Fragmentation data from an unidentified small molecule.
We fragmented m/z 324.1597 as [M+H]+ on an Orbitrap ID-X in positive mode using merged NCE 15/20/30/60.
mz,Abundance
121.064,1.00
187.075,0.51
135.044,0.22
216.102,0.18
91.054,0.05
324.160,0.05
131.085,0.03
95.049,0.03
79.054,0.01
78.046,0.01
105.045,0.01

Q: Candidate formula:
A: C20H21NO3
Q: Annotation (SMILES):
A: COc1ccc(CNC(=O)c2oc3c(C)c(C)ccc3c2C)cc1
